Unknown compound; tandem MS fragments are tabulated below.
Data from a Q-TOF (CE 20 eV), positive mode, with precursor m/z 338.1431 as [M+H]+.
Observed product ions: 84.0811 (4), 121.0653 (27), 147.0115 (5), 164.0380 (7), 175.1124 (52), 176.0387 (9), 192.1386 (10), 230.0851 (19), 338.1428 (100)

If [M+H]+ is correct, the neutral compound is 338.1431 - 1.0073 = 337.1358 Da.
50 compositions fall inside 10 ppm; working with C17H23NO4S (+3.1 ppm; RDBE 7).
Fragment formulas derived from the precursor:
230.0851 C10H16NO3S+, loss of C7H8O
192.1386 C12H18NO+, loss of C5H6O3S
176.0387 C6H10NO3S+, loss of C11H14O
175.1124 C12H15O+, loss of C5H9NO3S
121.0653 C8H9O+, loss of C9H15NO3S; methoxybenzyl
Our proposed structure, COc1ccc(CC2CCCN2C(=O)C2CCS(=O)(=O)C2)cc1, matches the formula C17H23NO4S.
